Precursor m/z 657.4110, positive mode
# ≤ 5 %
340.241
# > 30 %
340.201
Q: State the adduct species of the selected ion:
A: [2M+Na]+
Q: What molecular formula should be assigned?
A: C18H27N3O2
Q: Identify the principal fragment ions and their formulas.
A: 340.201 C18H27N3NaO2+
Q: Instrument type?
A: Bruker timsTOF Pro 2
Q: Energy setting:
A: 60 eV
Q: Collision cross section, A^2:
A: 252.1
